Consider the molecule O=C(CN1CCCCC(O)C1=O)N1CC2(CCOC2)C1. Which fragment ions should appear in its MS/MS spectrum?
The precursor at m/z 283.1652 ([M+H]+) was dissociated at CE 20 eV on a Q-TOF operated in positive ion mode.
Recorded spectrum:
strong (>30%): 142.0865 170.0815
medium (5-30%): 114.0914
weak (<5%): 162.0665
